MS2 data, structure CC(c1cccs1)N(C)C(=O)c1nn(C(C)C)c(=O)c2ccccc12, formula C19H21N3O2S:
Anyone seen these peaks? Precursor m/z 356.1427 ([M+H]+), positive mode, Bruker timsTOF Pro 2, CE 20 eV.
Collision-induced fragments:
strong (>30%): 111.0267 204.0775 356.1441
medium (5-30%): 314.0965
CCS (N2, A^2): 180.6
